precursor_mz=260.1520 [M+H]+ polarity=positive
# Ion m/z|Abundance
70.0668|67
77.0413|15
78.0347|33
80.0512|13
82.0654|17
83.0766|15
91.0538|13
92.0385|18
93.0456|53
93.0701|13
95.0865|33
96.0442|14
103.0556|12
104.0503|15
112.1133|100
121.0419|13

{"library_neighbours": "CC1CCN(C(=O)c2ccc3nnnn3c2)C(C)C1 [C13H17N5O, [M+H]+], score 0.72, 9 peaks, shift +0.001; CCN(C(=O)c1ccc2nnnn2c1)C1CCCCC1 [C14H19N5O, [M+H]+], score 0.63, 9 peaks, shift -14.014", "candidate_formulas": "C11H22N3O2P (-0.9 ppm), C10H18FN5O2 (+1.0 ppm), C12H22ClN3O (-1.6 ppm), C13H17N5O (+5.5 ppm), C10H21N5OS (-7.6 ppm); 7 CHNOPSFCl formulas within 10 ppm", "formula": "C13H17N5O", "fragments": "112.1133 C7H14N+, 104.0503 C7H6N+, 96.0442 C5H6NO+, 95.0865 C7H11+, 93.0701 C7H9+, 82.0654 C5H8N+, 78.0347 C5H4N+, 70.0668 C4H8N+", "smiles": "CC1CCCC(C)N1C(=O)c1ccc2nnnn2c1", "name": "2,6-dimethyl-1-{[1,2,3,4]tetrazolo[1,5-a]pyridine-6-carbonyl}piperidine", "instrument": "Bruker timsTOF Pro 2", "collision_energy": "60 eV", "ccs": "248.1"}
